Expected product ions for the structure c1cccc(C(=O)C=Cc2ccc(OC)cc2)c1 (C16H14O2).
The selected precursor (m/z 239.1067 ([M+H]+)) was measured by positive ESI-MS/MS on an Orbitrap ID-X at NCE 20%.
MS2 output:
major, >30%: 239.1066 [C16H15O2+], 105.0334 [C7H5O+]
moderate, 5-30%: 161.0597 [C10H9O2+], 131.0491 [C9H7O+]
minor, <5%: 221.0961 [C16H13O+], 211.1119 [C15H15O+]
